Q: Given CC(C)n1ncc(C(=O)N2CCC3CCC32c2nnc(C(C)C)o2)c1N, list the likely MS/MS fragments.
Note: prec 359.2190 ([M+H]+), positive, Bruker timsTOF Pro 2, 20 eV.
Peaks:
110.0354 (5%)
152.0826 (100%)
359.2195 (21%)
